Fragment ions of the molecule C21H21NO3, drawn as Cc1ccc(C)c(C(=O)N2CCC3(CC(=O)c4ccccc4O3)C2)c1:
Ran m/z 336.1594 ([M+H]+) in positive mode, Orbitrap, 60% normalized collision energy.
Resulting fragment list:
105.0695 556 C8H9+
121.0281 125 C7H5O2+
123.0801 166
131.0488 92 C9H7O+
131.0852 76 C10H11+
133.0645 999 C9H9O+
159.0803 94 C11H11O+
187.0752 81 C12H11O2+
